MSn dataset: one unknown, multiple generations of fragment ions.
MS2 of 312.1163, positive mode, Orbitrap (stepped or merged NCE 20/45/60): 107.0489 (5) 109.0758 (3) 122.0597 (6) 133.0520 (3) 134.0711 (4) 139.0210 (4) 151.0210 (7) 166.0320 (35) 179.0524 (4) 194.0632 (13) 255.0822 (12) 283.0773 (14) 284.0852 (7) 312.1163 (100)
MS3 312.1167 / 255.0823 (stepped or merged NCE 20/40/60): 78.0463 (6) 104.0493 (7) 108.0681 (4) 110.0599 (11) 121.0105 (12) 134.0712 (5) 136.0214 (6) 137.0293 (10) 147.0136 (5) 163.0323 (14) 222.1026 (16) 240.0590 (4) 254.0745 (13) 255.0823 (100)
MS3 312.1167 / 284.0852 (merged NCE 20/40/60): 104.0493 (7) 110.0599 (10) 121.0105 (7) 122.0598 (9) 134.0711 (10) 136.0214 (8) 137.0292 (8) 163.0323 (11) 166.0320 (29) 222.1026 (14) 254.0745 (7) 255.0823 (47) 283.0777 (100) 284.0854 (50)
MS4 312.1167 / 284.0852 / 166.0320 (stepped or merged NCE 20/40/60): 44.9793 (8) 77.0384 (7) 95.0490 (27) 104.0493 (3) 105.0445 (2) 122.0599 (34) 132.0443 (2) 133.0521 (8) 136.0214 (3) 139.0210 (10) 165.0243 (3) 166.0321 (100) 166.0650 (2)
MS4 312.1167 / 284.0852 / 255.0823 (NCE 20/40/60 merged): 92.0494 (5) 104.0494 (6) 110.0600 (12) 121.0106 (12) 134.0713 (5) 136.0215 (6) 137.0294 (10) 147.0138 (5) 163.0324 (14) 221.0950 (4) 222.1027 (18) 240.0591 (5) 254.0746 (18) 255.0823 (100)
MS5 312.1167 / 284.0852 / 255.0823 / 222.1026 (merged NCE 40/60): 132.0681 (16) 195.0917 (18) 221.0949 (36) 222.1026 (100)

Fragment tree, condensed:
C17H18N3OS+, minus C3H5O gives C14H13N3S+
C17H18N3OS+, minus C2H4 gives C15H14N3OS+, minus CHO gives C14H13N3S+, minus HS gives C14H12N3+
Precursor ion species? [M+H]+
Elemental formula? C17H17N3OS
Which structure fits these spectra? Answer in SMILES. CCOc1ccc(-c2csc(Nc3cc(C)ccn3)n2)cc1
